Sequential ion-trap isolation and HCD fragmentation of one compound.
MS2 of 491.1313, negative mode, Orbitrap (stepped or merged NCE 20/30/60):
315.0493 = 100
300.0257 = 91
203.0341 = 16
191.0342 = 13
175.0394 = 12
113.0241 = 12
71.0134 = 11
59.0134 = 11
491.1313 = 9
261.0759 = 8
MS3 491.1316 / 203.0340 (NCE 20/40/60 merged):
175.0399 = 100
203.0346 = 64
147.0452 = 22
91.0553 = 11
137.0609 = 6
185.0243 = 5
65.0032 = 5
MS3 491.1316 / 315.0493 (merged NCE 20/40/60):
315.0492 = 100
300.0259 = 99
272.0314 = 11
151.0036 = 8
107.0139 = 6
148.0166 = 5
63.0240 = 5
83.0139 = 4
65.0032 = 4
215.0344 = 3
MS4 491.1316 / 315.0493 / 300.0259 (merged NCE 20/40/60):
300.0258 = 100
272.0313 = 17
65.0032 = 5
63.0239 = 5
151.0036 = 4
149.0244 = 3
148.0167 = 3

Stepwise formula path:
C21H28ClO11-, minus C10H21ClO7 gives C11H7O4-
Q: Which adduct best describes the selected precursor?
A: [M+Cl]-
Q: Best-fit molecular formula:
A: C21H28O11
Q: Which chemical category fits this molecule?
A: Lipids and lipid-like molecules > Fatty Acyls > Fatty acyl glycosides
Q: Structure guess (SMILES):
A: C1(O)C(O)C(CO)OC(OC(c2cc3ccc(=O)oc3cc2OC)C(O)C(C)(C)O)C1O
